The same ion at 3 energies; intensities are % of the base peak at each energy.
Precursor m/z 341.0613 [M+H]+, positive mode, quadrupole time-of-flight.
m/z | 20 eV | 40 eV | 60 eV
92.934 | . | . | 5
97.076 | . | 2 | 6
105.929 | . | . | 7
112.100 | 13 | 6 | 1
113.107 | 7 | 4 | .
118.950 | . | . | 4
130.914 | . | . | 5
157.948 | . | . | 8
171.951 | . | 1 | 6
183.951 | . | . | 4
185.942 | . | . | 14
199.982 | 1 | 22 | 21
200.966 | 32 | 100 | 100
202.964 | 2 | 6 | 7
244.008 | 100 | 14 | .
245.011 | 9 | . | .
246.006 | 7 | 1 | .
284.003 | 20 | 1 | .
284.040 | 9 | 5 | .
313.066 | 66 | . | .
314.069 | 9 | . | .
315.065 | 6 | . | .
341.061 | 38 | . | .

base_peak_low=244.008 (C8H11BrN3O+); base_peak_high=200.966 (C6H6BrN2O+)
Question: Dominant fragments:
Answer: 313.066 C12H18BrN4O+, 284.003 C10H11BrN3O2+, 244.008 C8H11BrN3O+, 200.966 C6H6BrN2O+, 199.982 C6H7BrN3+, 185.942 C5H3BrN2O+, 112.100 C6H12N2+
Question: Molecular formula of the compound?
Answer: C13H17BrN4O2
Question: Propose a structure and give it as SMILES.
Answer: CCc1n[nH]c(C(=O)N2CCN(C3CC3)C(=O)C2)c1Br
Question: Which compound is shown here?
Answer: 4-(4-bromo-3-ethyl-1H-pyrazole-5-carbonyl)-1-cyclopropylpiperazin-2-one
